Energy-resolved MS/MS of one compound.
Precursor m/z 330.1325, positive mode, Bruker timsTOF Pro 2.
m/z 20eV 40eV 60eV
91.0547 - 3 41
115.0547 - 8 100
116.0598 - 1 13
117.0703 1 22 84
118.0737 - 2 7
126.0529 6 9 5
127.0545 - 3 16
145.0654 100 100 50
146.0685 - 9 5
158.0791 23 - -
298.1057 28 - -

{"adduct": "[M+H]+", "formula": "C16H18F3NO3", "smiles": "COCCN(CC(F)(F)F)C(=O)C(C)c1cc2ccccc2o1"}
